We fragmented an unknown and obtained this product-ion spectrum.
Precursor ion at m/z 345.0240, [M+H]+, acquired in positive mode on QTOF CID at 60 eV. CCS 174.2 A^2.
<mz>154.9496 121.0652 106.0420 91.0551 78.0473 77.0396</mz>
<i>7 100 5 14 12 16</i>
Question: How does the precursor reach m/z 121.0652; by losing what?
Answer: C8H5BrN2O
Question: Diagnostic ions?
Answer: 121.0652 = methoxybenzyl, 91.0551 = benzyl/tropylium, 77.0396 = phenyl
Question: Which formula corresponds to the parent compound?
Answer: C16H13BrN2O2
Question: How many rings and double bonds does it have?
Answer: 11
Question: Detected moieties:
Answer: methoxy, benzene ring, aryl bromide
Question: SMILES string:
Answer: COc1ccc(Cc2nc(-c3ccc(Br)cc3)no2)cc1
Question: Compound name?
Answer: 3-(4-bromophenyl)-5-[(4-methoxyphenyl)methyl]-1,2,4-oxadiazole
